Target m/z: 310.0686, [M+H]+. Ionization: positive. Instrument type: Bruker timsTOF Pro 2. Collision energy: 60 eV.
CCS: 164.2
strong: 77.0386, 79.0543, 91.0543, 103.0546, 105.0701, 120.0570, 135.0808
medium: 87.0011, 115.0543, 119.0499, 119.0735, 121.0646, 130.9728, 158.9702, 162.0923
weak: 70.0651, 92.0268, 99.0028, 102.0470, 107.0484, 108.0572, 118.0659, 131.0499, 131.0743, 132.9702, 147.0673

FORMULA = C13H15N3O2S2
DIAGNOSTIC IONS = 121.0646 = methoxybenzyl; 91.0543 = benzyl/tropylium; 77.0386 = phenyl
SMILES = c1cc(CCNC(=O)CSc2nncs2)ccc1OC
